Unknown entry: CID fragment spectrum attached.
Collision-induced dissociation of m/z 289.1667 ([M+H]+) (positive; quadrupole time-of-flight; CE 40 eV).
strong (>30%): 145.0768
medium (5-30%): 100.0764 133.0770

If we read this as [M+H]+, the neutral should be 289.1667 - 1.0073 = 288.1594 Da.
Against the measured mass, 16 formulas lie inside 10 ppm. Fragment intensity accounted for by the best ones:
C12H21FN4O3 -1.2 ppm, 100%
C15H20N4O2 +2.8 ppm, 100%
C8H17FN10O +8.1 ppm, 100%
Tie-break: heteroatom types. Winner C15H20N4O2 (+2.8 ppm, RDBE 8); runner-up C12H21FN4O3 needs more element kinds.
Diagnostic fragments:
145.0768 C9H9N2+, loss of C6H12N2O2
133.0770 C8H9N2+, loss of C7H12N2O2
100.0764 C5H10NO+, loss of C10H11N3O
Candidate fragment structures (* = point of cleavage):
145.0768 *Cc1cnc2c(C)cccn12
133.0770 *c1cnc2c(C)cccn12
100.0764 *C1CC(OC)CN1*
Result: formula C15H20N4O2, SMILES C1(OC)CC(C(N)=O)N(Cc2cnc3c(C)cccn23)C1
